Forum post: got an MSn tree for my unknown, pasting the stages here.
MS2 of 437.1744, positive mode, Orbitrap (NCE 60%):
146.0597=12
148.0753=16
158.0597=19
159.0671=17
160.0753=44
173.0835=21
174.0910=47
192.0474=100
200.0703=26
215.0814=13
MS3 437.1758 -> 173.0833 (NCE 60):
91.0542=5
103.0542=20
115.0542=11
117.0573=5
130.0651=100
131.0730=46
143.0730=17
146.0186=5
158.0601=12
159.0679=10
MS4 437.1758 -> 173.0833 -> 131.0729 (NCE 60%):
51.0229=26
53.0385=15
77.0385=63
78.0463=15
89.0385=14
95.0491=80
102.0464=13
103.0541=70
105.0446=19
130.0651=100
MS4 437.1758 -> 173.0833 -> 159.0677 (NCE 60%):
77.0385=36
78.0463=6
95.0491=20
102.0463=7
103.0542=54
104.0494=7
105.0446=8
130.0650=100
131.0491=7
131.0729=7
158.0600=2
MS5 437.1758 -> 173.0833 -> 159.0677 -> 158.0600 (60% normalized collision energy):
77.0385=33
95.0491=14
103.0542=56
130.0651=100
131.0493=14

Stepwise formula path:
C22H25N6O2S+ -(C11H14N5OS)-> C11H11NO+ -(C2H2O)-> C9H9N+
C22H25N6O2S+ -(C11H14N5OS)-> C11H11NO+ -(CH2)-> C10H9NO+ -(H)-> C10H8NO+
Q: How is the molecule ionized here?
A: [M+H]+
Q: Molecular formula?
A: C22H24N6O2S
Q: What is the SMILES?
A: CCc1ccccc1-n1nnnc1SCC(=O)NCCc1c[nH]c2cc(OC)ccc12
